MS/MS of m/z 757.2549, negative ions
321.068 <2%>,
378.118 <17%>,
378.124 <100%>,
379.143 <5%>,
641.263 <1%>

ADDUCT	[2M-H]-
FORMULA	C16H21N5O4S
INSTRUMENT	Bruker timsTOF Pro 2
COLLISION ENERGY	40 eV
CCS	260.9
